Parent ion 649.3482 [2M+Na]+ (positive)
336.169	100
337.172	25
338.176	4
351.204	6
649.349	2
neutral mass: 313.1790
formula: C18H23N3O2
fragments: 336.169 C18H23N3NaO2+
instrument: Bruker timsTOF Pro 2
collision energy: 20 eV
ccs: 267.6
